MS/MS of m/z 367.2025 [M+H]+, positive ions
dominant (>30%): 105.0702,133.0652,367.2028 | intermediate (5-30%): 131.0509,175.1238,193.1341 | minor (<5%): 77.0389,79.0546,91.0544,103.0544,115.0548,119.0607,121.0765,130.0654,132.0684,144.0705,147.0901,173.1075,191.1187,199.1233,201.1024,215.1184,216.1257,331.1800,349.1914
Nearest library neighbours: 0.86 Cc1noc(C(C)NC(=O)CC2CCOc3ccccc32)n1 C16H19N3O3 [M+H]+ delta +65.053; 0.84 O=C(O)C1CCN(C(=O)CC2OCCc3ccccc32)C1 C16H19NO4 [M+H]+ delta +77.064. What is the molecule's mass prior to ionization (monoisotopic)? 366.1943. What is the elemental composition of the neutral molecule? C22H26N2O3. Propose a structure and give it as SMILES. O=C(CC1CCOc2ccccc21)Nc1ccccc1N1CCC(O)CC1. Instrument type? Bruker timsTOF Pro 2. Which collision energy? 20/40/60 eV combined. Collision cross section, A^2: 184.1.
